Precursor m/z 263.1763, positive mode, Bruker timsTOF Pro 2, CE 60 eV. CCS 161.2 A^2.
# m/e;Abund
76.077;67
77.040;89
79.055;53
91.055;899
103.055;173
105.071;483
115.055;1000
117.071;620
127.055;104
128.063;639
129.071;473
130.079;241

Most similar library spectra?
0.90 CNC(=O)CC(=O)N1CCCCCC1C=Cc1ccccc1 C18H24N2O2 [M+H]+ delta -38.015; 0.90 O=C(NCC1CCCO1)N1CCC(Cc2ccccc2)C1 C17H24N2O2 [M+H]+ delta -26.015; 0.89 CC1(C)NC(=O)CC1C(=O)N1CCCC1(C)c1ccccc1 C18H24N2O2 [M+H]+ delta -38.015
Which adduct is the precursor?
[M+H]+
Q: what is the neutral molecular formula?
C15H22N2O2
Assign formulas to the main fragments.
130.079 C10H10+; 129.071 C10H9+; 128.063 C10H8+; 117.071 C9H9+; 115.055 C9H7+; 105.071 C8H9+; 103.055 C8H7+; 91.055 C7H7+
Structurally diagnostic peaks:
91.055 = benzyl/tropylium; 77.040 = phenyl
Which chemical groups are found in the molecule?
alcohol, urea, benzene ring
Proposed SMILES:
CC1(CNC(=O)NCCCO)Cc2ccccc2C1
